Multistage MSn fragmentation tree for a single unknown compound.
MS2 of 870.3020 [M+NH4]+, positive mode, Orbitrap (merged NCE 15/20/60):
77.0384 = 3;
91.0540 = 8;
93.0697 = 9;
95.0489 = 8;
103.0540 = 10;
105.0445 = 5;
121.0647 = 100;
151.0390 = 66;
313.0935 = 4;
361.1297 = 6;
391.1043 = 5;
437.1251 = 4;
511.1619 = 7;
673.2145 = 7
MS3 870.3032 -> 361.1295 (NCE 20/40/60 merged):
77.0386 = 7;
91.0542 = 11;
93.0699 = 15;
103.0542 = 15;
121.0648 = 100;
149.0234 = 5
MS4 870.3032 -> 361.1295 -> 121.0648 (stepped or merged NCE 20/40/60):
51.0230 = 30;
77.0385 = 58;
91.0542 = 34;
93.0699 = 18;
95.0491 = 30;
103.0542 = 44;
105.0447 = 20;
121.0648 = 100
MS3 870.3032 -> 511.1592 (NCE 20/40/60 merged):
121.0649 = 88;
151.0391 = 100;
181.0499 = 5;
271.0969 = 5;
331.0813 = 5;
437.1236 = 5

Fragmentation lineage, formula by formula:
C39H52NO21+ -(C20H31NO14)-> C19H21O7+ -(C11H12O6)-> C8H9O+
C39H52NO21+ -(C12H25NO11)-> C27H27O10+
Molecular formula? C39H48O21
Classification: Phenylpropanoids and polyketides > Tannins > Hydrolyzable tannins
Structure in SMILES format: COC(=O)C1=COC(OC2OC(CO)C(O)C(O)C2O)C(=CCOC(=O)c2ccc(OC3OC(CO)C(O)C(O)C3O)c(OC)c2)C1CC(=O)OCCc1ccc(O)cc1
